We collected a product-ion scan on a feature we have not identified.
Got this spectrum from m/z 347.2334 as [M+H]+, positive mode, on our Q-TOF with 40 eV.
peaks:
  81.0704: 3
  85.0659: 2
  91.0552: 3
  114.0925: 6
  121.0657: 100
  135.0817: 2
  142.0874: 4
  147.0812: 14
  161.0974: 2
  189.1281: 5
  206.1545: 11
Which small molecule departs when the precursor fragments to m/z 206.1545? C7H11NO2. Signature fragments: 91.0552 = benzyl/tropylium. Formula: C20H30N2O3. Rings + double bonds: 7. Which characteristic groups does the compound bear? amide, methoxy, benzene ring. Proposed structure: COc1ccc(C2CCCCCN2C(=O)CNC(=O)C(C)(C)C)cc1.
